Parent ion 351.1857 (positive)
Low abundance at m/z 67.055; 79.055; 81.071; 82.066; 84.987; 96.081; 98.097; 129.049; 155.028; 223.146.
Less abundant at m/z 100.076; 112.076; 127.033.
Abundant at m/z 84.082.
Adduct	[M+H]+
Neutral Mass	350.1776
Candidate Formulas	C25H22N2 (+0.4 ppm), C17H26N4O2S (+2.2 ppm), C13H26N4O7 (-4.9 ppm); 45 CHNOPSFCl formulas within 10 ppm
Formula	C17H26N4O2S
Fragments	127.033 C5H7N2S+; 112.076 C6H10NO+; 84.082 C5H10N+
Diagnostic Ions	84.082 = tetrahydropyridinium (piperidine type)
Rdbe	7
Smiles	CC(C)c1nnc(C(=O)N2CCC(CN3CCCCC3=O)CC2)s1
Name	1-({1-[5-(propan-2-yl)-1,3,4-thiadiazole-2-carbonyl]piperidin-4-yl}methyl)piperidin-2-one
Instrument	Bruker timsTOF Pro 2
Collision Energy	60 eV
Ccs	182.7
